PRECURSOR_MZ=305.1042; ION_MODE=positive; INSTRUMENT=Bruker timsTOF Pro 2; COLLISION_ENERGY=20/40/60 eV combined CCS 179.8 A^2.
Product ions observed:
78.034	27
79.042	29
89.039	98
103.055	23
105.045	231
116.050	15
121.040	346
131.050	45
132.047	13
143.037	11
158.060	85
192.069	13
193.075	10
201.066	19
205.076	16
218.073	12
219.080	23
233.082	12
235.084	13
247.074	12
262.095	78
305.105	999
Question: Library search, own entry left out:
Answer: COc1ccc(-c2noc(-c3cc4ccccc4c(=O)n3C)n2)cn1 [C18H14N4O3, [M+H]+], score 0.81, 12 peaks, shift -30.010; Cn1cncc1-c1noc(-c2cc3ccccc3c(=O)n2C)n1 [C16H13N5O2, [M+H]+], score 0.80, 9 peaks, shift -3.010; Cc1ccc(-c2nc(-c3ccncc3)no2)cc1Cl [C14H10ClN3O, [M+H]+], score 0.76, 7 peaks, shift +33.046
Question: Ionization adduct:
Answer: [M+H]+
Question: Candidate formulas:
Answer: C17H12N4O2 (+3.0 ppm), C9H22ClN2O5P (+4.7 ppm), C9H16N6O4S (+5.1 ppm); 52 CHNOPSFCl formulas within 10 ppm
Question: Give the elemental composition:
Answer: C17H12N4O2
Question: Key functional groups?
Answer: benzene ring, pyridine
Question: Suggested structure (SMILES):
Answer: Cn1c(-c2nc(-c3cccnc3)no2)cc2ccccc2c1=O
